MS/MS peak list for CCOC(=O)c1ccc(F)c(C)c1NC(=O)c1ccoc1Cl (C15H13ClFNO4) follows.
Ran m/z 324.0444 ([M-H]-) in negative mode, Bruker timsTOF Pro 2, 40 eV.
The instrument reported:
high, over 30% | 100.9805 / 150.0347
mid, 5 to 30% | 65.0035 / 130.0289 / 170.0426 / 171.0484 / 172.0600 / 234.0126 / 244.0783 / 257.9965 / 278.0017
CCS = 166.7
